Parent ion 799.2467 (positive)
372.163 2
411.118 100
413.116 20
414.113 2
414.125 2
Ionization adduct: [2M+Na]+. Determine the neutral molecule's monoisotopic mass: 388.1279. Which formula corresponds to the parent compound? C20H24N2O2S2. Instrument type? Bruker timsTOF Pro 2. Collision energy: 40 eV. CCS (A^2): 262.6.
